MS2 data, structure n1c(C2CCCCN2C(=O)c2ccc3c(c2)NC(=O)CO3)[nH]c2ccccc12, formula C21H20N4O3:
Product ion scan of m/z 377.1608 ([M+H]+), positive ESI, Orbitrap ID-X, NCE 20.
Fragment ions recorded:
84.080,27
119.060,2
176.034,38
294.087,5
308.103,2
377.160,100
